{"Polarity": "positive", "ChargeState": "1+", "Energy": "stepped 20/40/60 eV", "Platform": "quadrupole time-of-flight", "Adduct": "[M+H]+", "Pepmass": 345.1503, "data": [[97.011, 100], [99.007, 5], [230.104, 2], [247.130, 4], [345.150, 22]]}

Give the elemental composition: C16H20N6OS. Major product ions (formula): 247.130 C11H15N6O+; 97.011 C5H5S+. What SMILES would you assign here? Cn1ncc2c(=O)[nH]c(N3CCCN(Cc4cccs4)CC3)nc21.
